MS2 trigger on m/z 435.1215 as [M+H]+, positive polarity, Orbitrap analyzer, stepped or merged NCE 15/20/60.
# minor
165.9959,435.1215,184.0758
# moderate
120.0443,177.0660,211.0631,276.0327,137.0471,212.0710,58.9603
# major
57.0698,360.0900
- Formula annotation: C20H22N2O7S
- Which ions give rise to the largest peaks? 360.0900 C18H18NO5S+; 276.0327 C13H10NO4S+; 177.0660 C9H9N2O2+; 120.0443 C7H6NO+; 57.0698 C4H9+
- Substructure-indicative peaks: 57.0698 = butyl cation
- Molecular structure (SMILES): CC(C)(C)C(=O)Oc1ccc(S(=O)(=O)Nc2ccccc2C(=O)NCC(=O)O)cc1
- Name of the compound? Sivelestat
